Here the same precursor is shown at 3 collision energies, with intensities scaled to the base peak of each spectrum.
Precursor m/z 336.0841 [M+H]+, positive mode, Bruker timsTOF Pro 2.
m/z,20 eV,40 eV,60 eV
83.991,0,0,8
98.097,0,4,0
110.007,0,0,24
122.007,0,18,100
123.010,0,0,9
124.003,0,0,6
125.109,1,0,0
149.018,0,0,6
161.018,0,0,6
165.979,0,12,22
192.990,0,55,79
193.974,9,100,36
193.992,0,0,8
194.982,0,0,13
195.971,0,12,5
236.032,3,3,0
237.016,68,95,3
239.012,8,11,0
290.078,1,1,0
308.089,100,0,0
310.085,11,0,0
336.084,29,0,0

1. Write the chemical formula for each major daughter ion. 308.089 C14H18N3OS2+; 237.016 C10H9N2OS2+; 194.982 C8H5NOS2+; 193.974 C8H4NOS2+; 192.990 C8H5N2S2+; 165.979 C7H4NS2+
2. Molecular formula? C15H17N3O2S2
3. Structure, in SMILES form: CC(C)C1C(=O)NCCN1C(=O)c1csc(-c2cccs2)n1
4. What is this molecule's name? 3-(propan-2-yl)-4-[2-(thiophen-2-yl)-1,3-thiazole-4-carbonyl]piperazin-2-one
